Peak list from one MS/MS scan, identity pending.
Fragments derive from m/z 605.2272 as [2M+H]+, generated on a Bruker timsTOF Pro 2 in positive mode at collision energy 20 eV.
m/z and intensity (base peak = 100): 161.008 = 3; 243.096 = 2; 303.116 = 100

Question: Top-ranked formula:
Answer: C16H18N2O2S
Question: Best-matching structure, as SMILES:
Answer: CC(=O)N1CCC(CNC(=O)c2csc3ccccc23)C1
Question: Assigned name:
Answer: N-[(1-acetylpyrrolidin-3-yl)methyl]-1-benzothiophene-3-carboxamide
